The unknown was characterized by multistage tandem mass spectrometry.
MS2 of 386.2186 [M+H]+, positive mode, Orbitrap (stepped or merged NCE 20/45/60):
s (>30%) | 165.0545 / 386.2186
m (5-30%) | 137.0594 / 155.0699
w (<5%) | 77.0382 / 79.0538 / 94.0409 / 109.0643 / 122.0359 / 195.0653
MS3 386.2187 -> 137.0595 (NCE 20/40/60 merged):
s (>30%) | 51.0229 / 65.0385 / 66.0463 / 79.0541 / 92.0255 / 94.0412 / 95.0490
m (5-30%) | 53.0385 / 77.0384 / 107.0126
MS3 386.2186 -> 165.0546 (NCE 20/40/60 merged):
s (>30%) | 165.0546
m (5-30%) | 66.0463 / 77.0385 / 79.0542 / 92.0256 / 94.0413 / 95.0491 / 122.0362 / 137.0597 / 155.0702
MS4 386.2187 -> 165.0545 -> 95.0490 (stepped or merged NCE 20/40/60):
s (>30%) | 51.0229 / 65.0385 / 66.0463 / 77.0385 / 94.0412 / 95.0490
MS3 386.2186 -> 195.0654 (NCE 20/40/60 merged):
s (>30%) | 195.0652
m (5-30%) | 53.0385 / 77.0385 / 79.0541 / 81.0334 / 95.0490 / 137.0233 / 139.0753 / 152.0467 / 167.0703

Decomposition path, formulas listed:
C20H28N5O3+ -(C12H19N5O)-> C8H9O2+
C20H28N5O3+ -(C11H19N5)-> C9H9O3+ -(C3H2O2)-> C6H7O+
Elemental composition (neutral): C20H27N5O3
Top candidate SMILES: CCNc1cc(C)nc(N2CCN(C(=O)c3ccc(OC)c(OC)c3)CC2)n1
